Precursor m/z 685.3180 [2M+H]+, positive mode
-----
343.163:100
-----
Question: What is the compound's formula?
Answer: C17H21F3N2O2
Question: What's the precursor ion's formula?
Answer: C34H43F6N4O4+
Question: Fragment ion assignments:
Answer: 343.163 C17H22F3N2O2+
Question: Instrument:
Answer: Bruker timsTOF Pro 2
Question: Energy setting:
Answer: 40 eV
Question: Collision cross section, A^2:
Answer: 239.8
